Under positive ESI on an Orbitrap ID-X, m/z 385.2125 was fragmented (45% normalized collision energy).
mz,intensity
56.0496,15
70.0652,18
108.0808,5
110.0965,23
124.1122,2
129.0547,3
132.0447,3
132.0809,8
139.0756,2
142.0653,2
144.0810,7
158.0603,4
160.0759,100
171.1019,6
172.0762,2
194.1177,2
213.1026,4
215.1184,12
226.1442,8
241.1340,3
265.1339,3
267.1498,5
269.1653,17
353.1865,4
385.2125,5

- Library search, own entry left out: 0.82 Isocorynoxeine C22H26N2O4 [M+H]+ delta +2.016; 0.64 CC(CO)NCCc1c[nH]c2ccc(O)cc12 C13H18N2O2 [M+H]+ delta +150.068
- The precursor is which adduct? [M+H]+
- Monoisotopic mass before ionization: 384.2049
- Candidate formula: C22H28N2O4
- For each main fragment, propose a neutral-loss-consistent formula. 269.1653 C17H21N2O+, 160.0759 C10H10NO+, 110.0965 C7H12N+, 70.0652 C4H8N+, 56.0496 C3H6N+
- What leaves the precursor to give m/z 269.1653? C5H8O3
- Suggested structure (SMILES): CCC1CN2CCC3(C(=O)Nc4ccccc43)C2CC1C(=COC)C(=O)OC
- In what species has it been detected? Uncaria rhynchophylla, Uncaria tomentosa, Uncaria attenuata, Mitragyna speciosa, among others
